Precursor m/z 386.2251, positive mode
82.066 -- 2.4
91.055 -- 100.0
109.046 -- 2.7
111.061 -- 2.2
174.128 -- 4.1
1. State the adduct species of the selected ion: [M+H]+
2. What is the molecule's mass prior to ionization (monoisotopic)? 385.2166
3. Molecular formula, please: C22H28FN3O2
4. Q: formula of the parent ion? C22H29FN3O2+
5. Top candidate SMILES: CN(CC1CCN(Cc2ccccc2)C1)C(=O)NCc1ccc(CO)c(F)c1
6. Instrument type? Bruker timsTOF Pro 2
7. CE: 60 eV
